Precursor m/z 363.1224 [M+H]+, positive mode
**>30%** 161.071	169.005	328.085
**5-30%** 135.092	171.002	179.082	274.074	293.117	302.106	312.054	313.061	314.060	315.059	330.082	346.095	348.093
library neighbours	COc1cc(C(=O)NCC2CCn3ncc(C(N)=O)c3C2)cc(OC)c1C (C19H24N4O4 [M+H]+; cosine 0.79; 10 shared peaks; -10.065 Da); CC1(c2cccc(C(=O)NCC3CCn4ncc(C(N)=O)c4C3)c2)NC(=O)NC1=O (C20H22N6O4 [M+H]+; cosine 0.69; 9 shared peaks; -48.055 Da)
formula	C17H19ClN4O3
precursor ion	C17H20ClN4O3+
fragments	346.095 C17H17ClN3O3+; 328.085 C17H15ClN3O2+; 313.061 C16H12ClN3O2+; 169.005 C8H6ClO2+; 161.071 C9H9N2O+
smiles	COc1cc(Cl)ccc1C(=O)NCC1CCn2ncc(C(N)=O)c2C1
instrument	Bruker timsTOF Pro 2
collision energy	40 eV
ccs	181.5
